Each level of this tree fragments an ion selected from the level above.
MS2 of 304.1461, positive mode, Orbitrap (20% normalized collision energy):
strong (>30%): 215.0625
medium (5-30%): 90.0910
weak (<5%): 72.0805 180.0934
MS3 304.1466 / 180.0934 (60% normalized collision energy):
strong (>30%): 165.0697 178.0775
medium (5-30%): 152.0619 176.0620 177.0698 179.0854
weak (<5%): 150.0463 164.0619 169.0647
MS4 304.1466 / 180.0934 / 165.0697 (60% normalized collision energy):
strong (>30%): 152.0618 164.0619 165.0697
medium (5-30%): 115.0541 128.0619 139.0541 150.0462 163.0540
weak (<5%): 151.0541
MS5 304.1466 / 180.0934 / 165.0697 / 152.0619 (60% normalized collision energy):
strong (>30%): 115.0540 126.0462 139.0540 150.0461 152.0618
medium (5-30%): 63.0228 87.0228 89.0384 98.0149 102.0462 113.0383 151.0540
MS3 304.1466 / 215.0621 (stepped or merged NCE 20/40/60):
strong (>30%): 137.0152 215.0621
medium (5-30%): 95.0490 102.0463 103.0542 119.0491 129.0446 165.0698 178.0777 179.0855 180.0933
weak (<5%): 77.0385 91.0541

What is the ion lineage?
C18H23ClNO+, minus C4H11ClNO gives C14H12+, minus CH3 gives C13H9+, minus CH gives C12H8+
C18H23ClNO+, minus C4H11NO gives C14H12Cl+
How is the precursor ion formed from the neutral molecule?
[M+H]+
Anyone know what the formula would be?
C18H22ClNO
Structure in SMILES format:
CN(C)CCOC(C)(c1ccccc1)c1ccc(Cl)cc1
Molecule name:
Chlorphenoxamine
